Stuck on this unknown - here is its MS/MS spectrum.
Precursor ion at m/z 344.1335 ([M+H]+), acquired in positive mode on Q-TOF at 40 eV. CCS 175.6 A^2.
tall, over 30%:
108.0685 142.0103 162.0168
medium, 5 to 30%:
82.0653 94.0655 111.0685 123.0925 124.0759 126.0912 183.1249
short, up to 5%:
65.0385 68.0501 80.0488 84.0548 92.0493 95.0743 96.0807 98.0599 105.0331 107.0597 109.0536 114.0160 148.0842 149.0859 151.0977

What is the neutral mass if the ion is [M+H]+? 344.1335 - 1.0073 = 343.1262 Da.
Of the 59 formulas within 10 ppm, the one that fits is C14H16F3N5O2 (+1.8 ppm, RDBE 8).
Sub-formulas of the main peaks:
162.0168 C6H3F3NO+, loss of C8H14N4O
151.0977 C7H11N4+, loss of C7H6F3NO2
142.0103 C6H2F2NO+, loss of C8H15FN4O
107.0597 C6H7N2+, loss of C8H10F3N3O2
94.0655 C6H8N+, loss of C8H9F3N4O2
82.0653 C5H8N+, loss of C9H9F3N4O2
80.0488 C5H6N+, loss of C9H11F3N4O2
Pretty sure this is COC1CN(C(=O)c2c[nH]c(C(F)(F)F)c2)CC1c1cn(C)nn1 - formula checks out as C14H16F3N5O2.
